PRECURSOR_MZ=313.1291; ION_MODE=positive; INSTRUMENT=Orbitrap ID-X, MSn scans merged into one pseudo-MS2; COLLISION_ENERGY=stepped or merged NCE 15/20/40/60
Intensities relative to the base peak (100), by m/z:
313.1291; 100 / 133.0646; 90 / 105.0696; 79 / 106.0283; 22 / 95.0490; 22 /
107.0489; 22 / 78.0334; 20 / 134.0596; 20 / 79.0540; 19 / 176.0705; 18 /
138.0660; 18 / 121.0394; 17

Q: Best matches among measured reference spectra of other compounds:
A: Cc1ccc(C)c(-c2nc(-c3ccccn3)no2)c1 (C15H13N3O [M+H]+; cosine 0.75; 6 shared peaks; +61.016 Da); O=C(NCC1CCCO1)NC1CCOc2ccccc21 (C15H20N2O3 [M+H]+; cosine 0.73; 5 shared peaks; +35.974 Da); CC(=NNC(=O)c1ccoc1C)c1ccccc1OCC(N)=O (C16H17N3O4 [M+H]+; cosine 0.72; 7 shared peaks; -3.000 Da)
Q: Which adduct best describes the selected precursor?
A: [M+H]+
Q: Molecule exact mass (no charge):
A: 312.1222
Q: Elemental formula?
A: C16H16N4O3
Q: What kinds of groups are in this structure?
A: amide; benzene ring; pyridine
Q: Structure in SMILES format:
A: CC(=NNC(=O)c1cccnc1)c1ccccc1OCC(N)=O
